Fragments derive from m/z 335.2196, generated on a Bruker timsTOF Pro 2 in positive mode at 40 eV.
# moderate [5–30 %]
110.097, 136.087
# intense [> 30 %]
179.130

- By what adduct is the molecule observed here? [M+H]+
- What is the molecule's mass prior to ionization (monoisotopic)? 334.2117
- Deduce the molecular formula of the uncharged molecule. C16H26N6O2
- PRECURSOR_FORMULA: C16H27N6O2+
- Peak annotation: 179.130 C9H15N4+; 136.087 C7H10N3+; 110.097 C7H12N+
- what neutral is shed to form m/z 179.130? C7H12N2O2
- Structural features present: amide, lactam, tertiary amine, piperidine
- Propose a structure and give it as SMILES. O=C(CN1CCCC(Cn2cncn2)C1)NC1CCCCNC1=O
